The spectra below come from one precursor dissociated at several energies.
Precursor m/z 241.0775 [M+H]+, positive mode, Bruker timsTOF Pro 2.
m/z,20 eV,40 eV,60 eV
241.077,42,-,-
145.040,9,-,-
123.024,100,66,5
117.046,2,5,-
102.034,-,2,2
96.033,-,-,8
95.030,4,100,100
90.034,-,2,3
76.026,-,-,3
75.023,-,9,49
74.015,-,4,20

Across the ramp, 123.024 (C7H4FO+) is the base peak at the low end and 95.030 (C6H4F+) at the high end.
- Major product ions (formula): 123.024 C7H4FO+, 95.030 C6H4F+, 75.023 C6H3+, 74.015 C6H2+
- Formula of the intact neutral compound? C14H9FN2O
- Write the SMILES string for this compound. N#Cc1cccc(NC(=O)c2cccc(F)c2)c1
